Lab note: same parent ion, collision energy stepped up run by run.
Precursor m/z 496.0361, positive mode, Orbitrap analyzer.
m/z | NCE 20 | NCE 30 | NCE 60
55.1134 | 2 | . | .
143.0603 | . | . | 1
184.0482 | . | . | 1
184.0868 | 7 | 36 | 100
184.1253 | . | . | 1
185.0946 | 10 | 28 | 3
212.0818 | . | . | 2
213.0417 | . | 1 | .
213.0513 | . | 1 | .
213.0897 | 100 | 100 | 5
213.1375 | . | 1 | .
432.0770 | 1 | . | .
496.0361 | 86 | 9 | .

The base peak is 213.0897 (C12H11N3O+) when the collision energy is low and 184.0868 (C11H10N3+) when it is high.
Adduct	[M+H]+
Formula	C16H10F9N3O3S
Smiles	Cc1nnc2n1-c1ccccc1C(OS(=O)(=O)C(F)(F)C(F)(F)C(F)(F)C(F)(F)F)=CC2
